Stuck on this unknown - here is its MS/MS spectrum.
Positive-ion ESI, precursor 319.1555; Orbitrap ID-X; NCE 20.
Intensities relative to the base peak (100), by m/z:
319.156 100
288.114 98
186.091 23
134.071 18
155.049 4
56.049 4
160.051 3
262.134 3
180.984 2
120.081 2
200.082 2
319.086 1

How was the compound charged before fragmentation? [M+H]+
Give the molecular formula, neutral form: C19H18N4O
Which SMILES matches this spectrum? C1(C)=C(C(=O)NC)C(c2ccccc2)n2c(nc3ccccc32)N1
